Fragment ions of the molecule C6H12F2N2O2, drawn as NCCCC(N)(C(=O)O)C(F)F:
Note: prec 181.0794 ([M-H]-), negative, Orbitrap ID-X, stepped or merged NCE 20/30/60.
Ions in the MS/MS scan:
+++ 30-100%: [97.0765; 117.0827]
++ 5-30%: [68.0500; 181.0784]
